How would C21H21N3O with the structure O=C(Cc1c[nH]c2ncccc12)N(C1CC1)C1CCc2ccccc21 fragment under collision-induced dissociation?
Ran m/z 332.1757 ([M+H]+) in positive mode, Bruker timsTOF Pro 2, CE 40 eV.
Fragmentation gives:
S (> 30 %): 132.069 [C8H8N2+] / 131.061 [C8H7N2+] / 216.114 [C12H14N3O+] / 159.056 [C9H7N2O+]. M (5–30 %): 117.070 [C9H9+] / 332.177 [C21H22N3O+] / 172.113 [C12H14N+]. W (≤ 5 %): 160.100 / 173.110 / 145.076.
CCS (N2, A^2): 183.5
